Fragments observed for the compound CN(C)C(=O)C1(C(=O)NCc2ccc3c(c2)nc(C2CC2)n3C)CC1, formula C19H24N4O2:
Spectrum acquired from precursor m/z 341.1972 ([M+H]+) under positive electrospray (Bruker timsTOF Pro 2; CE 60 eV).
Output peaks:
tall (over 30%): 144.069 / 169.076 / 170.084 / 171.092 / 184.100 / 185.108
medium (5 to 30%): 90.047 / 91.055 / 118.065 / 119.073 / 143.067 / 155.061 / 157.078 / 158.084 / 159.092 / 228.114
